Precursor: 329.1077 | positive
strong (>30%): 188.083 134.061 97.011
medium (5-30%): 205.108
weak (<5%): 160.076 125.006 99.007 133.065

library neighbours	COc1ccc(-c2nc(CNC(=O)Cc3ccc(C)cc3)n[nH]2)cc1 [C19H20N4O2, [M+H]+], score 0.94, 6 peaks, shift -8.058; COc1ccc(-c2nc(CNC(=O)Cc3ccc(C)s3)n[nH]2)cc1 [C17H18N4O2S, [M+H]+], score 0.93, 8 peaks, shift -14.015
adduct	[M+H]+
neutral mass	328.0994
formula	C16H16N4O2S
precursor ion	C16H17N4O2S+
smiles	COc1ccc(-c2nc(CNC(=O)Cc3cccs3)n[nH]2)cc1
instrument	Bruker timsTOF Pro 2
collision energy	40 eV
ccs	181.3
